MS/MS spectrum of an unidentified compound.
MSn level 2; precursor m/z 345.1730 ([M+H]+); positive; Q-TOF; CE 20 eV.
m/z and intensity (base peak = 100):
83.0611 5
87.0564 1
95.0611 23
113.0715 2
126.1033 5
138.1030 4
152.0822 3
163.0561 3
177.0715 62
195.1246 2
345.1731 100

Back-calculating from [M+H]+, 345.1730 - 1.0073 yields a neutral mass of 344.1657 Da.
54 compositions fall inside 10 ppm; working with C18H21FN4O2 (+2.5 ppm; RDBE 10).
Product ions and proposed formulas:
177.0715 C11H10FO+, loss of C7H12N4O
163.0561 C10H8FO+, loss of C8H14N4O
152.0822 C7H10N3O+, loss of C11H12FNO
126.1033 C6H12N3+, loss of C12H10FNO2
83.0611 C4H7N2+, loss of C14H15FN2O2
Bond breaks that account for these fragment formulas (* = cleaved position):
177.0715 *C(C)c1oc2ccc(F)cc2c1C
152.0822 *C(=O)N(C)Cc1cnn(C)c1
126.1033 *N(C)Cc1cnn(C)c1
83.0611 *c1cnn(C)c1
The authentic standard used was 1-[1-(5-fluoro-3-methyl-1-benzofuran-2-yl)ethyl]-3-methyl-3-[(1-methyl-1H-pyrazol-4-yl)methyl]urea, C18H21FN4O2, SMILES Cc1c(C(C)NC(=O)N(C)Cc2cnn(C)c2)oc2ccc(F)cc12.
